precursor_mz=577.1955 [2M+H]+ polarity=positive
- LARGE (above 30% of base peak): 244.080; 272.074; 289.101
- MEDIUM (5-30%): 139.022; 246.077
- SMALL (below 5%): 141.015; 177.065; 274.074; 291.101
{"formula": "C15H16N2O2S", "smiles": "Cc1sc(C(=O)Nc2ccc(CC(N)=O)cc2)cc1C", "name": "N-[4-(carbamoylmethyl)phenyl]-4,5-dimethylthiophene-2-carboxamide", "instrument": "Bruker timsTOF Pro 2", "collision_energy": "40 eV", "ccs": "241.5"}
